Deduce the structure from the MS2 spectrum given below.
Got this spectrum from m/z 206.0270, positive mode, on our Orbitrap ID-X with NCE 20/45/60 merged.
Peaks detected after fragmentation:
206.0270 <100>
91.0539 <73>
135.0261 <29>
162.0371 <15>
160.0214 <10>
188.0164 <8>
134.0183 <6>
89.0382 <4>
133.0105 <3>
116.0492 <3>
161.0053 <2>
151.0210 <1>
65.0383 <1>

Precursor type [M+H]+; M(neutral) = 206.0270 - 1.0073 = 205.0197 Da.
Exam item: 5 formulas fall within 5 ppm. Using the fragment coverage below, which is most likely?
C10H7NO2S -0.1 ppm, 100%
C4H6F3NO5 -0.4 ppm, 25%
C8HF2N5 -1.4 ppm, 0%
C5H8ClN5S +4.0 ppm, 1%
C4H6F3NO5 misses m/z 89.0382; C10H7NO2S gets it as C7H5+.
The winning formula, C10H7NO2S, shows a -0.1 ppm deviation and RDBE 8.
Major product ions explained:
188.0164 C10H6NOS+, loss of water (H2O)
162.0371 C9H8NS+, loss of carbon dioxide (CO2)
160.0214 C9H6NS+, loss of formic acid (or H2O + CO) (CH2O2)
89.0382 C7H5+, loss of C3H3NO2S
This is 3-(1,3-thiazol-4-yl)benzoic acid (C10H7NO2S): O=C(O)c1cccc(-c2cscn2)c1
